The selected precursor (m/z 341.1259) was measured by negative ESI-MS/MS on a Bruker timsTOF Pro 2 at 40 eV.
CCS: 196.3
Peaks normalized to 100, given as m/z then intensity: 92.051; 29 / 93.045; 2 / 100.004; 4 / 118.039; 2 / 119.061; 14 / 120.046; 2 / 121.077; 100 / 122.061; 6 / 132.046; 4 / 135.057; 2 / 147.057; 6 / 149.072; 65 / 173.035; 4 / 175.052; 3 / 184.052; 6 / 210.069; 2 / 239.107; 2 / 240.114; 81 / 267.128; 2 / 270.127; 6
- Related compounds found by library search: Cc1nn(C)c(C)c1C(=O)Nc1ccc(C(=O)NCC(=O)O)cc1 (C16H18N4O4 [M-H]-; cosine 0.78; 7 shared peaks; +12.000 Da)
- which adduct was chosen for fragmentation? [M-H]-
- Monoisotopic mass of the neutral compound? 342.1328
- Formulas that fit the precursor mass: C17H18N4O4 (+1.1 ppm), C7H19ClF4N8O (+7.4 ppm), C14H22N4O4S (-8.8 ppm); 66 CHNOPSFCl formulas within 10 ppm
- Give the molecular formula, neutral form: C17H18N4O4
- Which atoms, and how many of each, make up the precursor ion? C17H17N4O4-
- Assign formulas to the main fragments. 240.114 C14H14N3O-, 184.052 C10H6N3O-, 149.072 C8H9N2O-, 147.057 C8H7N2O-, 122.061 C7H8NO-, 121.077 C7H9N2-, 119.061 C7H7N2-, 92.051 C6H6N-
- Best-matching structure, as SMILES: O=C(O)CNC(=O)c1ccc(NC(=O)c2cnn3c2CCCC3)cc1
